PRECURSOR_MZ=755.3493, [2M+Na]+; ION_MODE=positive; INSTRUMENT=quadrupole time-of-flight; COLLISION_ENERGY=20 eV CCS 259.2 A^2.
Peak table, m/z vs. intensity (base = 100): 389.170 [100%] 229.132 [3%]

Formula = C19H22N6O2
Smiles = COc1cccc(N2CCCC(NC(=O)Nc3nc4ccccn4n3)C2)c1
Name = 1-[1-(3-methoxyphenyl)piperidin-3-yl]-3-{[1,2,4]triazolo[1,5-a]pyridin-2-yl}urea
